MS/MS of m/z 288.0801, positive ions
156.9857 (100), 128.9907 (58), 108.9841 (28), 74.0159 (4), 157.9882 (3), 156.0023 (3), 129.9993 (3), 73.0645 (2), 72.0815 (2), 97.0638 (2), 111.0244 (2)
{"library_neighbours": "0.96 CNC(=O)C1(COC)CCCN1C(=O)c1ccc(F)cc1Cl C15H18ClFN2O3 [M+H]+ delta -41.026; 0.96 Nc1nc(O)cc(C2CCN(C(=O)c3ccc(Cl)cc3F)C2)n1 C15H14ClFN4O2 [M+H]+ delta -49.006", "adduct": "[M+H]+", "formula": "C13H15ClFNO3", "smiles": "CCC(C)(CC(=O)O)NC(=O)c1ccc(Cl)cc1F", "instrument": "Bruker timsTOF Pro 2", "collision_energy": "60 eV", "ccs": "160.0"}
